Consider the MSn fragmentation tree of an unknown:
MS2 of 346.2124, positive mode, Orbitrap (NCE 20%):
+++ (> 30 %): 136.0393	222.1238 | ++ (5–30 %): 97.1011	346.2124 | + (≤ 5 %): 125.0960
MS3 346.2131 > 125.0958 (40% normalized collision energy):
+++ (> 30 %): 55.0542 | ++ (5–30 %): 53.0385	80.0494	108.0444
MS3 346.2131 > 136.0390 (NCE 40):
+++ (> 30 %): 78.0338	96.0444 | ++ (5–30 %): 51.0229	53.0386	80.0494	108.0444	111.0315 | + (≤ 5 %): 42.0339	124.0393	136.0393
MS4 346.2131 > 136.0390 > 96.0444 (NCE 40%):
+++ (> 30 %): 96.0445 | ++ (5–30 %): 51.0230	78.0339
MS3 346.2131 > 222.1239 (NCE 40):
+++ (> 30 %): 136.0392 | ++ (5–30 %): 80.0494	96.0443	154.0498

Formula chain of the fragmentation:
C19H28N3O3+ -(C11H15N3O2)-> C8H13O+
C19H28N3O3+ -(C12H22N2O)-> C7H6NO2+ -(C2O)-> C5H6NO+
C19H28N3O3+ -(C8H12O)-> C11H16N3O2+
ADDUCT	[M+H]+
FORMULA	C19H27N3O3
SMILES	c1ccnc(OC)c1C(=O)N1CCN(C(=O)CC2CCCCC2)CC1
